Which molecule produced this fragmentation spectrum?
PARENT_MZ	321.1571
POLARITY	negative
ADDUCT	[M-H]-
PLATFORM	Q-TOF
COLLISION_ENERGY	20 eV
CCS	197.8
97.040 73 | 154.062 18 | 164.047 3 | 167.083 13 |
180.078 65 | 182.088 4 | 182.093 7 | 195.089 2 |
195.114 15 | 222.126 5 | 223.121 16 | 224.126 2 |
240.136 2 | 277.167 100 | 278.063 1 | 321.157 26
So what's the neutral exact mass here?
322.1641
Which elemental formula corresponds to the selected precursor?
C15H21N4O4-
Assign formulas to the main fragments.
277.167 C14H21N4O2-; 223.121 C10H15N4O2-; 195.114 C10H15N2O2-; 182.093 C8H12N3O2-; 180.078 C8H10N3O2-; 167.083 C8H11N2O2-; 154.062 C6H8N3O2-; 97.040 C4H5N2O-
Suggest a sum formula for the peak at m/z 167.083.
C8H11N2O2-
Which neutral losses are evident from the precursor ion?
CO2 (carbon dioxide) to 277.167
Give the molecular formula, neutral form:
C15H22N4O4
How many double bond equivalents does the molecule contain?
7
Notes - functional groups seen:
carboxylic acid, amide, tertiary amine, piperazine
Canonical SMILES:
Cc1cc(NC(=O)CN2CCN(C(C(=O)O)C3CC3)CC2)no1
